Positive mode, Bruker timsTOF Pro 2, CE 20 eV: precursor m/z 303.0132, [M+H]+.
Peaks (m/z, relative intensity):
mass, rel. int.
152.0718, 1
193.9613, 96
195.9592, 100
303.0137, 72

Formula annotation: C14H11BrN2O. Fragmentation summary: 193.9613 C8H5BrN+. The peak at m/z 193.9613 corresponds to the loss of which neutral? C6H7NO. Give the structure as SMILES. Cc1cccn(Cc2ccc(C#N)cc2Br)c1=O.
